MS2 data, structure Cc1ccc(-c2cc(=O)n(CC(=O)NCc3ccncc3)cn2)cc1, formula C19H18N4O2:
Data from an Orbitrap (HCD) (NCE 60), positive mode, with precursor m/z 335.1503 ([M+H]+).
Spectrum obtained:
strong (>30%): 55.0175
medium (5-30%): 105.0695 106.0647 107.0600 149.0705 199.0862 217.0971
weak (<5%): 54.0335 80.0490 118.0647 121.0756 142.0648 187.0862 227.0818
